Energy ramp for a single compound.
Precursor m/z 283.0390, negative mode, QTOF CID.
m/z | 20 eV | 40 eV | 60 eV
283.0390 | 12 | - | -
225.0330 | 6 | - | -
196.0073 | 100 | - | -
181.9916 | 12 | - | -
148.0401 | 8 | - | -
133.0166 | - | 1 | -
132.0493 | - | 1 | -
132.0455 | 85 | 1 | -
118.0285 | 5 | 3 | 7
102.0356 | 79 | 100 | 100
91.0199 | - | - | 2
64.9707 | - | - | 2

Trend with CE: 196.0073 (C8H6NO3S-) dominant early, 102.0356 (C7H4N-) dominant late.
- In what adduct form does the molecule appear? [M-H]-
- Annotate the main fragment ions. 196.0073 C8H6NO3S-, 181.9916 C7H4NO3S-, 132.0455 C8H6NO-, 102.0356 C7H4N-
- What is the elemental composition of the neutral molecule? C11H12N2O5S
- Which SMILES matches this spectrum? COc1cc(C#N)ccc1S(=O)(=O)N(C)CC(=O)O
